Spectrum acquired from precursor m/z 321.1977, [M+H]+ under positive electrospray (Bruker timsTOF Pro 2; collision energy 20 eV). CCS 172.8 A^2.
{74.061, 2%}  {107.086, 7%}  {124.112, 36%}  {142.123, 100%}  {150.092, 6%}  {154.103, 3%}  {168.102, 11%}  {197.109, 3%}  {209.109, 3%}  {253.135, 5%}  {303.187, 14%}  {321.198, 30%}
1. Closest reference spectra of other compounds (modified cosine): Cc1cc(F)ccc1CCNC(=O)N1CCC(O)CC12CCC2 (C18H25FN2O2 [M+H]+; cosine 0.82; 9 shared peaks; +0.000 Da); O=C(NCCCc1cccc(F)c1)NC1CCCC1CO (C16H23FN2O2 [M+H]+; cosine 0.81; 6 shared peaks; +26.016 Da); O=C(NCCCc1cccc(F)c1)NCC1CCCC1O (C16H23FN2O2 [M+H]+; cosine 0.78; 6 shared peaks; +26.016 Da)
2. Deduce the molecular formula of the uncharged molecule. C18H25FN2O2
3. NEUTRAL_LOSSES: H2O (water) to 303.187
4. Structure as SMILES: Cc1ccc(F)c(CCNC(=O)N2CCC(O)CC23CCC3)c1
5. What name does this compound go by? N-[2-(2-fluoro-5-methylphenyl)ethyl]-8-hydroxy-5-azaspiro[3.5]nonane-5-carboxamide
